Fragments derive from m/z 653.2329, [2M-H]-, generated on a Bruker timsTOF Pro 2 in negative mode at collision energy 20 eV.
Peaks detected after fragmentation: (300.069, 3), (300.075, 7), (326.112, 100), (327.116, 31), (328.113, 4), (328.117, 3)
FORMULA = C15H16F3N3O2
FRAGMENTS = 326.112 C15H15F3N3O2-
